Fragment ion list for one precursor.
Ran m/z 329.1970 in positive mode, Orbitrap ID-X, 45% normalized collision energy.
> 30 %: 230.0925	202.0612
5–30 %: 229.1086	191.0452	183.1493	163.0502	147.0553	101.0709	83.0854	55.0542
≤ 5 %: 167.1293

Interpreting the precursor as [M+H]+ gives M = 329.1970 - 1.0073, i.e. 328.1897 Da.
Mass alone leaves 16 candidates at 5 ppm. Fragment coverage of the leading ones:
C18H24N4O2 -0.6 ppm, 97%
C9H26FN8O2P -1.0 ppm, 83%
C10H26ClFN8O -1.5 ppm, 83%
Anyone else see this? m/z 183.1493 fits C10H19N2O+ from C18H24N4O2 but nothing from C9H26FN8O2P.
Looks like C18H24N4O2 is the answer: fragments fit, -0.6 ppm, RDBE 9.
The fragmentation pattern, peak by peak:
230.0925 C12H12N3O2+, loss of C6H13N
229.1086 C12H13N4O+, loss of C6H12O
202.0612 C10H8N3O2+, loss of C8H17N
183.1493 C10H19N2O+, loss of C8H6N2O
147.0553 C8H7N2O+, loss of C10H18N2O
101.0709 C4H9N2O+, loss of C14H16N2O
83.0854 C6H11+, loss of C12H14N4O2
55.0542 C4H7+, loss of C14H18N4O2
Interpreted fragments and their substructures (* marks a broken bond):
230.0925 *CCCNC(=O)c1nc(=O)c2ccccc2[nH]1
202.0612 *CNC(=O)c1nc(=O)c2ccccc2[nH]1
183.1493 *C(=O)NCCCNC1CCCCC1
147.0553 *c1nc(=O)c2ccccc2[nH]1
Solution: N-[3-(cyclohexylamino)propyl]-4-oxo-3,4-dihydroquinazoline-2-carboxamide (C18H24N4O2), SMILES O=C(NCCCNC1CCCCC1)c1nc(=O)c2ccccc2[nH]1.
